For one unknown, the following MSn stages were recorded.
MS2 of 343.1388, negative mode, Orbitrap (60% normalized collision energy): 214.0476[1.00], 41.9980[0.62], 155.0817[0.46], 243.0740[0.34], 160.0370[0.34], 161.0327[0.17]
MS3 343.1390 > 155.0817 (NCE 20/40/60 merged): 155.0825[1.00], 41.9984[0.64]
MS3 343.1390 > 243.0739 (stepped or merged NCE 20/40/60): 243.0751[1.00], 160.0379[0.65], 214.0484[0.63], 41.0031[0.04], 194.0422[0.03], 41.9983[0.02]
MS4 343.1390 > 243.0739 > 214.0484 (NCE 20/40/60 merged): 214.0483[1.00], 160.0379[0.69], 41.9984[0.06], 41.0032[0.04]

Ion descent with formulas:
C15H18F3N4O2- -(C8H7F3N2)-> C7H11N2O2-
ADDUCT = [M-H]-
FORMULA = C15H19F3N4O2
SMILES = CC(C)CNC(=O)N1CCN(c2ccnc(C(F)(F)F)c2)C(=O)C1
NAME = N-(2-Methylpropyl)-3-oxo-4-[2-(trifluoromethyl)pyridin-4-yl]piperazine-1-carboxamide
